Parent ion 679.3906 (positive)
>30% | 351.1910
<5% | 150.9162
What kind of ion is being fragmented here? [2M+Na]+. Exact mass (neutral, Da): 328.2012. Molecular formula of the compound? C17H24N6O. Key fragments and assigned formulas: 351.1910 C17H24N6NaO+. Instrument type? Bruker timsTOF Pro 2. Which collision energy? 20 eV. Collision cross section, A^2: 273.2.
